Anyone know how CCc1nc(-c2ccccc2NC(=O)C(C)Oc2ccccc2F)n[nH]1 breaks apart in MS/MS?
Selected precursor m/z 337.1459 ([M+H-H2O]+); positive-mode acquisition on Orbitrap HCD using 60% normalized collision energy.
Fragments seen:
MINOR (≤ 5 %): m/z 145.0634 [C8H7N3+]; 170.0714 [C10H8N3+]; 198.0903; 155.0604 [C10H7N2+]
INTERMEDIATE (5–30 %): m/z 171.0792 [C10H9N3+]; 197.0823 [C11H9N4+]
DOMINANT (> 30 %): m/z 118.0525; 225.1136 [C13H13N4+]
